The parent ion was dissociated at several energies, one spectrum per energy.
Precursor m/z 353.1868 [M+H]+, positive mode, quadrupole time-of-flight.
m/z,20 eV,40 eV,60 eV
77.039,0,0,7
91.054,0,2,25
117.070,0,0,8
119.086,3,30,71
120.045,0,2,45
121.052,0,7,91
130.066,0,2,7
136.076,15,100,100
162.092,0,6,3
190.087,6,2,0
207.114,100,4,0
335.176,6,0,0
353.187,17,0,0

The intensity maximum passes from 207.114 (C11H15N2O2+) at low energy to 136.076 (C8H10NO+) at high energy.
1. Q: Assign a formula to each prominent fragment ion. 207.114 C11H15N2O2+; 136.076 C8H10NO+; 121.052 C7H7NO+; 120.045 C7H6NO+; 119.086 C9H11+; 91.054 C7H7+
2. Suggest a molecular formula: C21H24N2O3
3. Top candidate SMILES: COc1ccccc1N1CCC(NC(=O)Cc2cc(C)ccc2C)C1=O
